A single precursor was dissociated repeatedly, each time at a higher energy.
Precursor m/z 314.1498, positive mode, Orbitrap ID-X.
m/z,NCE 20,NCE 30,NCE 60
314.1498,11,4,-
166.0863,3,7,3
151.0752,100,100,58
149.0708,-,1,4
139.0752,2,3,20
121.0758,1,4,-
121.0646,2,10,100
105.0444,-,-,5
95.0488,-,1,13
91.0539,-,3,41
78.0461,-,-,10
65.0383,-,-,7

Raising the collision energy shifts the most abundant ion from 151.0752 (C9H11O2+) to 121.0646 (C8H9O+).
{"adduct": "[M+H]+", "formula": "C17H19N3O3", "smiles": "COc1ccc(CNC(=O)c2cc(C3CC3)ncn2)c(OC)c1"}
